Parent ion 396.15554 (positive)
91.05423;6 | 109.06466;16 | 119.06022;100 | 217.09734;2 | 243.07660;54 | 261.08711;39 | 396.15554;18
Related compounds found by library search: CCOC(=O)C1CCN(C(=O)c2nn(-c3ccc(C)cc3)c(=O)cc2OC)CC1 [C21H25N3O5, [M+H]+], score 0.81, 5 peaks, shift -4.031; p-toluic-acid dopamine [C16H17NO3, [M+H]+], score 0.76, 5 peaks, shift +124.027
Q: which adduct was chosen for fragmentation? [M+H]+
What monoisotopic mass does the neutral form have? 395.1481
Which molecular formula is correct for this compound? C21H21N3O5
Q: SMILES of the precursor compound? COc1cc(=O)n(-c2ccc(C)cc2)nc1C(=O)Nc1cc(OC)cc(OC)c1
MS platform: Orbitrap ID-X
CE: 30% (normalized)
